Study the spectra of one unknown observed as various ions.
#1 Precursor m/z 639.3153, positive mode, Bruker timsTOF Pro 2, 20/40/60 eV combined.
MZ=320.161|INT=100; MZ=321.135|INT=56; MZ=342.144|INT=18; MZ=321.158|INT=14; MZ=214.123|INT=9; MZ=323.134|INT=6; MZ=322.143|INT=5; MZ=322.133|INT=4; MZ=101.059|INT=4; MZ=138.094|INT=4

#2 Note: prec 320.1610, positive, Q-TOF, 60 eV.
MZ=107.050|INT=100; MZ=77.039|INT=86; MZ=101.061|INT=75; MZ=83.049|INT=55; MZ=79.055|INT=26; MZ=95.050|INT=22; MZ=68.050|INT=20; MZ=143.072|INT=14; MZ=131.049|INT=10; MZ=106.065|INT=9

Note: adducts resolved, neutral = 319.1540 from 639.3153 as [2M+H]+; 319.1537 from 320.1610 as [M+H]+.
MolecularFormula: C16H21N3O4. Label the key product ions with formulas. from the [M+H]+ precursor, 107.050 C7H7O+, 101.061 C5H9O2+, 83.049 C5H7O+, 79.055 C6H7+, 77.039 C6H5+. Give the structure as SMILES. OCc1ccc(OCc2cn(CC3(O)CCCOC3)nn2)cc1.
